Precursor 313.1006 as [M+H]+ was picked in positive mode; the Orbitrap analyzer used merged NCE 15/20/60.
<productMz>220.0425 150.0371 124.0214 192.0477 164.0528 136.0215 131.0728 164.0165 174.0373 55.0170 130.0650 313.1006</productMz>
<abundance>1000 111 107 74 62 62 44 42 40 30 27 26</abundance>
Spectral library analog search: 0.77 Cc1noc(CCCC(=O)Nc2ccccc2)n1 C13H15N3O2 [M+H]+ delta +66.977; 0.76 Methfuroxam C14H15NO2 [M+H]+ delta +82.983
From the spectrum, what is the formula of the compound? C17H16N2O2S
Can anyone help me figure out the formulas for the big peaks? 220.0425 C11H10NO2S+, 192.0477 C10H10NOS+, 164.0528 C9H10NS+, 150.0371 C8H8NS+, 124.0214 C6H6NS+
What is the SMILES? O=C(CC1CSc2ccccc2NC1=O)Nc1ccccc1
Exam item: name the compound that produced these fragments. 2-(4-oxo-2,3,4,5-tetrahydro-1,5-benzothiazepin-3-yl)-N-phenylacetamide
